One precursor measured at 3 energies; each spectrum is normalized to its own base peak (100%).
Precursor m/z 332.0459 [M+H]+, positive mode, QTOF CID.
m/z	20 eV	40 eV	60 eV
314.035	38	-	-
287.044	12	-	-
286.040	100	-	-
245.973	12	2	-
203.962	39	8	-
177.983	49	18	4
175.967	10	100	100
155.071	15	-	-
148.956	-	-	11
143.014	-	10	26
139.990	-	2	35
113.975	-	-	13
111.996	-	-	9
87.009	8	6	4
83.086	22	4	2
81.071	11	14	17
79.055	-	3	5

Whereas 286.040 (C13H14Cl2NO2+) is the most intense fragment under gentle conditions, 175.967 (C6H4Cl2NO+) prevails under harsh ones.
FORMULA	C14H15Cl2NO4
SMILES	O=C(Nc1cc(Cl)c(O)c(Cl)c1)C(C(=O)O)C1CCCC1
